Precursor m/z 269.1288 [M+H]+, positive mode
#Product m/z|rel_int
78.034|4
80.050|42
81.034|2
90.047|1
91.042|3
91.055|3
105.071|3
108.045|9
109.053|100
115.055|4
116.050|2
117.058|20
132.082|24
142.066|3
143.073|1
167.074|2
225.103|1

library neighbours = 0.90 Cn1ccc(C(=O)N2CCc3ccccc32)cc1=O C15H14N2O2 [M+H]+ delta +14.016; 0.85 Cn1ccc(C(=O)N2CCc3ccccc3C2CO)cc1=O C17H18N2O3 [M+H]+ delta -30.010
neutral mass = 268.1212
candidate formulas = C16H16N2O2 (+1.3 ppm), C13H17FN2O3 (-3.0 ppm), C10H18F2N2O4 (-7.2 ppm), C11H22FO4P (-9.1 ppm); 20 CHNOPSFCl formulas within 10 ppm
formula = C16H16N2O2
fragments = 132.082 C9H10N+, 109.053 C6H7NO+, 80.050 C5H6N+
smiles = Cc1cccc2c1CCN2C(=O)c1ccn(C)c(=O)c1
instrument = Bruker timsTOF Pro 2
collision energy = 60 eV
ccs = 166.4
